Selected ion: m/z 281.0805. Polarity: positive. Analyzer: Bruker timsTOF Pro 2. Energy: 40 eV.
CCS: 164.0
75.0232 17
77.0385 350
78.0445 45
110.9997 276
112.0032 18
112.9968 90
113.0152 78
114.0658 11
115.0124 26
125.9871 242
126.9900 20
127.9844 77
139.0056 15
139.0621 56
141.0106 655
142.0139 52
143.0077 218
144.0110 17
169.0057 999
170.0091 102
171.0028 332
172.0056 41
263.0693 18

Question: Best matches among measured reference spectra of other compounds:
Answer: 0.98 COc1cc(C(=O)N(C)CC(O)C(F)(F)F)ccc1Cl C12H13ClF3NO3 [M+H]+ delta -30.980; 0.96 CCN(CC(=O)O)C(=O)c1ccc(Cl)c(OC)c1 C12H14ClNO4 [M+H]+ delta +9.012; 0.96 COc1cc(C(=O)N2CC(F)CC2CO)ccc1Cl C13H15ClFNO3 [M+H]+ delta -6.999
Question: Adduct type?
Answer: [M+H]+
Question: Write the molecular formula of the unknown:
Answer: C12H13ClN4O2
Question: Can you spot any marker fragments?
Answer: 77.0385 = phenyl
Question: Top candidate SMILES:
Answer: COc1cc(C(=O)Nc2nc(C)nn2C)ccc1Cl
